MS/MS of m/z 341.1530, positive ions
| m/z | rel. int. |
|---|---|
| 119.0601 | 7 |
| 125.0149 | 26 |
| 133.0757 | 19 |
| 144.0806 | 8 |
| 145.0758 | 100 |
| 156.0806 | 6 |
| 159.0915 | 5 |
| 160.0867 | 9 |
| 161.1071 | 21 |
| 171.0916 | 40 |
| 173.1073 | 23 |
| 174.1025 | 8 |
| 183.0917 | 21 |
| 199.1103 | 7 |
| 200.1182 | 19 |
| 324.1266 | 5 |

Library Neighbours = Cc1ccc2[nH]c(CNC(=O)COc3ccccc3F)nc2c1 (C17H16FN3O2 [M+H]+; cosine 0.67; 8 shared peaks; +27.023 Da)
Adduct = [M+H]+
Formula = C19H21ClN4
Precursor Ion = C19H22ClN4+
Fragments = 171.0916 C11H11N2+; 145.0758 C9H9N2+; 125.0149 C7H6Cl+
Diagnostic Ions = 125.0149 = chlorobenzyl
Smiles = Clc1cccc(CN=C2Nc3ccccc3NC23CCNCC3)c1
Name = Liproxstatin-1
Instrument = Orbitrap ID-X
Collision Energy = 45% (normalized)
